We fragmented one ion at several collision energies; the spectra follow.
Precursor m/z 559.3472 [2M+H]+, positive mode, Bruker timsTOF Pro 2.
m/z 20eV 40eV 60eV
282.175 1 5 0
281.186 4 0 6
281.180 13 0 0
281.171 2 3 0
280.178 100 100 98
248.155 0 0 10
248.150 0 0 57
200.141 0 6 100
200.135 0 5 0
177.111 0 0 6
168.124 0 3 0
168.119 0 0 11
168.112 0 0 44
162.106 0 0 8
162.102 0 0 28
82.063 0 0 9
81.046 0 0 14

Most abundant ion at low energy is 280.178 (C13H22N5O2+); at high energy it is 200.141 (C9H18N3O2+).
Fragments	280.178 C13H22N5O2+; 248.150 C12H18N5O+; 200.141 C9H18N3O2+; 168.112 C8H14N3O+; 162.102 C9H12N3+; 81.046 C4H5N2+
Formula	C13H21N5O2
Smiles	COCCN1C(=O)NC2CN(Cc3cc[nH]n3)CCC21
